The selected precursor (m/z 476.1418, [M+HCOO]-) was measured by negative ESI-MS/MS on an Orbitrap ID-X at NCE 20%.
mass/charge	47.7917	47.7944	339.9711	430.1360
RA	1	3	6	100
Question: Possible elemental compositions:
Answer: C14H27ClF5N3O2S (+0.8 ppm), C11H22F5N5O7 (-0.8 ppm), C20H19F6N3O (+0.8 ppm), C12H26F4N3O7P (-2.0 ppm), C27H23ClFNO (-3.8 ppm); 97 CHNOPSFCl formulas within 5 ppm
Question: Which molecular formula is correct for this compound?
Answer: C20H19F6N3O
Question: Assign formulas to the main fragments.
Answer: 430.1360 C20H18F6N3O-
Question: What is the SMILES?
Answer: FC(F)(F)c1cc(NC(=O)CN2CCN(c3ccccc3)CC2)cc(C(F)(F)F)c1
